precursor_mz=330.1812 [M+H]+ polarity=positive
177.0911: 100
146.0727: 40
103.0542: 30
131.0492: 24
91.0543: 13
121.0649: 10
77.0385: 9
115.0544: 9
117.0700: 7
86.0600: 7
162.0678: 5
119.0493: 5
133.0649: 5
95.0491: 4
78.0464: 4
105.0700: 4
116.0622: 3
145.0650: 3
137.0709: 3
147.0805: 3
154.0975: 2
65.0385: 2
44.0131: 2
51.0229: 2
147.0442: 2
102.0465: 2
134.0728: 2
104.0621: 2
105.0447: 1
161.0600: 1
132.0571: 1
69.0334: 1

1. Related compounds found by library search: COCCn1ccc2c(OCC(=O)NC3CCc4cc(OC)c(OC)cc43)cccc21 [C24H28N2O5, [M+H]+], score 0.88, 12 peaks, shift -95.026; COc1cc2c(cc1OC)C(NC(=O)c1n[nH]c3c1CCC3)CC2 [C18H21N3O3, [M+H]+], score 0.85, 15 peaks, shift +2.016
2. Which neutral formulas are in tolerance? C18H23N3O3 (-0.1 ppm), C14H27F3NO2P (+2.3 ppm), C12H24N7O2P (+3.1 ppm), C15H24FN3O4 (-3.5 ppm), C13H23F4N3O2 (+3.9 ppm); 17 CHNOPSFCl formulas within 5 ppm
3. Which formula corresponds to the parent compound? C18H23N3O3
4. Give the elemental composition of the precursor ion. C18H24N3O3+
5. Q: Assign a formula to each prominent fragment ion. 177.0911 C11H13O2+; 146.0727 C10H10O+; 131.0492 C9H7O+; 121.0649 C8H9O+; 115.0544 C9H7+; 103.0542 C8H7+; 91.0543 C7H7+; 77.0385 C6H5+
6. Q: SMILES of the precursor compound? COc1cc2c(cc1OC)C(NC(=O)CCCn1cccn1)CC2
7. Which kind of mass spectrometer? Orbitrap ID-X, MSn scans merged into one pseudo-MS2
8. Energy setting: NCE 15/20/40/60 merged
